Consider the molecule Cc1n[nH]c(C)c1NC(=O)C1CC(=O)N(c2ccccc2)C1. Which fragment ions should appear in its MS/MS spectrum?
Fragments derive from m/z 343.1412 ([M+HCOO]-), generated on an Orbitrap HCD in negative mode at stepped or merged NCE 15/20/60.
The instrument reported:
large (30-100%)	192.0775, 297.1355, 164.0822
medium (5-30%)	82.0293, 44.9978
small (0-5%)	136.0510, 110.0718, 70.0293
